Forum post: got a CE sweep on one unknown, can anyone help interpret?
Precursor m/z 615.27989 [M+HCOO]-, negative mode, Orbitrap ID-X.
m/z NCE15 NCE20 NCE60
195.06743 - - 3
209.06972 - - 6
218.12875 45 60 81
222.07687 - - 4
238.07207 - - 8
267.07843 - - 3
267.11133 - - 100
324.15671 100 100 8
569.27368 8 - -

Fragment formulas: 267.11133 C12H11N8-. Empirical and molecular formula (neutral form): C29H34N10O3. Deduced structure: CCn1nnc2c(N3CCOCC3)nc(-c3ccc(NC(=O)Nc4ccc(C(=O)N5CCN(C)CC5)cc4)cc3)nc21.
